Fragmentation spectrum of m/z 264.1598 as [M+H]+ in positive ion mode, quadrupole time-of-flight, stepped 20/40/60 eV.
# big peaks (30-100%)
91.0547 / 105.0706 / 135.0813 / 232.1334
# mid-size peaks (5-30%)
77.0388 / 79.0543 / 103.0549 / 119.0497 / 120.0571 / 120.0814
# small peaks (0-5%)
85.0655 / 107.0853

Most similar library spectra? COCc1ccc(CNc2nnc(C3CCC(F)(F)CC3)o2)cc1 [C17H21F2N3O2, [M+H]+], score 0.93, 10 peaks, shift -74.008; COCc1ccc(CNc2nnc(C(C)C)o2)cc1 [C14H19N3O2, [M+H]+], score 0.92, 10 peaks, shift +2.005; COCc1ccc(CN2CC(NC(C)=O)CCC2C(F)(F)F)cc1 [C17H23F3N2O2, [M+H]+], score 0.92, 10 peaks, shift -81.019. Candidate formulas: C8H21N7OS (-1.2 ppm), C15H21NO3 (+1.4 ppm), C13H23F2NS (+2.3 ppm), C10H22ClN5O (+4.7 ppm), C8H18FN7O2 (+7.3 ppm); 8 CHNOPSFCl formulas within 10 ppm. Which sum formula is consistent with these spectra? C15H21NO3. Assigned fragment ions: 232.1334 C14H18NO2+, 135.0813 C9H11O+, 119.0497 C8H7O+, 105.0706 C8H9+, 91.0547 C7H7+. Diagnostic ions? 91.0547 = benzyl/tropylium, 77.0388 = phenyl. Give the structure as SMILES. COCc1ccc(CNC(=O)C2CCOCC2)cc1. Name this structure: N-{[4-(methoxymethyl)phenyl]methyl}oxane-4-carboxamide.
